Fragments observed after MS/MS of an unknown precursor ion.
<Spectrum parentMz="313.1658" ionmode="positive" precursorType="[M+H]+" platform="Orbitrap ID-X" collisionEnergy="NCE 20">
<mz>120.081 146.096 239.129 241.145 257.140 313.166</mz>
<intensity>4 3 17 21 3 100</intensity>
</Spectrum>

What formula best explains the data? C17H20N4O2
Write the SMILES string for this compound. CCOC(=O)c1nccc(N2CCCC(c3ccncc3)C2)n1
